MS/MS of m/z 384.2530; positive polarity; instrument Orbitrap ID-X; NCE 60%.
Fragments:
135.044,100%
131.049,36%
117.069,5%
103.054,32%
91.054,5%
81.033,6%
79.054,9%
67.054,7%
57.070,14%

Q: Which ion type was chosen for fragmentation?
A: [M+H]+
Q: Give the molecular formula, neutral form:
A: C24H33NO3
Q: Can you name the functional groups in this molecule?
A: amide, benzene ring
Q: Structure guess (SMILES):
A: CC(C)CNC(=O)C=CC=CCCCCCCC=Cc1ccc2c(c1)OCO2
Q: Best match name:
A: guineensine
